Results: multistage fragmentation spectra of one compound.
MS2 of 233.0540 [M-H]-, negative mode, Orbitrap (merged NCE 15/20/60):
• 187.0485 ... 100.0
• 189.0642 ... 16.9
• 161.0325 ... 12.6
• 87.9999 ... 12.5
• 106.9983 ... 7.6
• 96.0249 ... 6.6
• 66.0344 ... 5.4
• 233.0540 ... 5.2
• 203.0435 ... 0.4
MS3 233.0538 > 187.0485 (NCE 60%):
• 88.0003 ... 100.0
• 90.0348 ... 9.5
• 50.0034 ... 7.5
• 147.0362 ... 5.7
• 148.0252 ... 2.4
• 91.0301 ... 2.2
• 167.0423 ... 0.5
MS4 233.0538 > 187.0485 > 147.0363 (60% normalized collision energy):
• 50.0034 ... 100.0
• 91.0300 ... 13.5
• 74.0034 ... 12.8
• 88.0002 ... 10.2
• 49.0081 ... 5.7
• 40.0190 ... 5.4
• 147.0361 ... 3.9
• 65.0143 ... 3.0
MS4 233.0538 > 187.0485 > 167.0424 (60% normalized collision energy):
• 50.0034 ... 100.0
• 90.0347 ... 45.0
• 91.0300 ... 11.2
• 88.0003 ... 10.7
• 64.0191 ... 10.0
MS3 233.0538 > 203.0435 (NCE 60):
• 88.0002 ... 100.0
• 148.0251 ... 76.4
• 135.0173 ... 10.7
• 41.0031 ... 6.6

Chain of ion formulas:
C9H8F3N2O2- -(CH2O2)-> C8H6F3N2- -(F2H2)-> C8H4FN2-
C9H8F3N2O2- -(CH2O2)-> C8H6F3N2- -(FH)-> C8H5F2N2-
C9H8F3N2O2- -(CH2O)-> C8H6F3N2O-
Question: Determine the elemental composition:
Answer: C9H9F3N2O2
Question: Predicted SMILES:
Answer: O=C(O)c1c(C(F)(F)F)nc2n1CCCC2
